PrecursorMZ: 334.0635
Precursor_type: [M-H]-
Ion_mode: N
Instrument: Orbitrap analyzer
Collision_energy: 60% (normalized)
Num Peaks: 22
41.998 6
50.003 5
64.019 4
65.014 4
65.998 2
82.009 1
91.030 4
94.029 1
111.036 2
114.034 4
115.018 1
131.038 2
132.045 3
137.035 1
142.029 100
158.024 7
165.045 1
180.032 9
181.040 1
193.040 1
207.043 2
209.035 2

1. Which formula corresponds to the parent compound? C15H11F2N3O4
2. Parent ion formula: C15H10F2N3O4-
3. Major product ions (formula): 158.024 C9H4NO2-; 142.029 C9H4NO-; 41.998 CNO-
4. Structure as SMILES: Cn1ncc(C(=O)Nc2ccc3oc(C(=O)O)cc3c2)c1C(F)F
